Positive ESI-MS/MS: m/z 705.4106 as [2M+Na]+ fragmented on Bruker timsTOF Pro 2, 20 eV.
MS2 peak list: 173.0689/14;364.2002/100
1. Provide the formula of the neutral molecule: C20H27N3O2
2. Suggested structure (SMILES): CN(C)C(=O)c1ccc(CN2CCCC(CO)(c3ccccc3)C2)[nH]1
